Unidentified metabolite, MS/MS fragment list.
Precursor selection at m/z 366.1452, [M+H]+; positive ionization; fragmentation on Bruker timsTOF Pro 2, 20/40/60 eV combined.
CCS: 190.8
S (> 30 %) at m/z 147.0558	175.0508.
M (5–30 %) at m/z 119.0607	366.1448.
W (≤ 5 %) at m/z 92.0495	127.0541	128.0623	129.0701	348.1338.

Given [M+H]+, one obtains M = 366.1452 - 1.0073 = 365.1379 Da.
Against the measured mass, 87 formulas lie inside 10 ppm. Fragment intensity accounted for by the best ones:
C11H21FN7O4P +0.7 ppm, 99%
C13H19N9O2S -0.9 ppm, 100%
C20H19N3O4 +1.0 ppm, 100%
C15H20ClN7O2 +3.3 ppm, 100%
C14H20N7O3P +3.8 ppm, 100%
Coverage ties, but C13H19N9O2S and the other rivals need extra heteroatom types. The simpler C20H19N3O4 is right (+1.0 ppm; RDBE 13).
Reading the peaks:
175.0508 C9H7N2O2+, loss of C11H13NO2
147.0558 C8H7N2O+, loss of C12H13NO3
129.0701 C10H9+, loss of C10H11N3O4
119.0607 C7H7N2+, loss of C13H13NO4
Fragment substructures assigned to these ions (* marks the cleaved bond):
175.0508 *C(=O)c1ccc2[nH]c(=O)n(C)c2c1
147.0558 *c1ccc2[nH]c(=O)n(C)c2c1
Best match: Cn1c(=O)[nH]c2ccc(C(=O)N3CC(C(=O)O)C(c4ccccc4)C3)cc21 [C20H19N3O4]
